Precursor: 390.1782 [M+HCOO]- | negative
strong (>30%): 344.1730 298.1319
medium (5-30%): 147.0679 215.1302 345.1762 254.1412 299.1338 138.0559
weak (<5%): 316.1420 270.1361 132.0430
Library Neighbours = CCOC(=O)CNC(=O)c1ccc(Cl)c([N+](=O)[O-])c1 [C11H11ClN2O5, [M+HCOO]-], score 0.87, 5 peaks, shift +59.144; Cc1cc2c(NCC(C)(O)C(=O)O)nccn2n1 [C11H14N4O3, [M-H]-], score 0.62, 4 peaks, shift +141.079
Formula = C17H23N5O3
Rdbe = 9
Smiles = CCOC(=O)CNC(=O)C1CCN(c2ccnc3c2cnn3C)CC1
Instrument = Bruker timsTOF Pro 2
Collision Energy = stepped 20/40/60 eV
Ccs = 200.0
